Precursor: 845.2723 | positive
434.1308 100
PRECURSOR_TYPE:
[2M+Na]+
Formula:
C19H20F3N3O4
Which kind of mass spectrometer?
Bruker timsTOF Pro 2
Which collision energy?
40 eV
CCS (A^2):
281.7
